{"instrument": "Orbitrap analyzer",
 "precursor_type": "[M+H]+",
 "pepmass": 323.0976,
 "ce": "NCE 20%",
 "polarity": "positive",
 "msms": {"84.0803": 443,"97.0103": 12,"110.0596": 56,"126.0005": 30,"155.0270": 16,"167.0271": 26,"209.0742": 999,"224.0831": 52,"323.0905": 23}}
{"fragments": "224.0831 C10H11FN3O2+, 209.0742 C10H13N2OS+, 110.0596 C6H8NO+, 84.0803 C5H10N+", "formula": "C14H15FN4O2S", "smiles": "O=C(Nc1cccs1)N1CCCC(Oc2ncc(F)cn2)C1"}
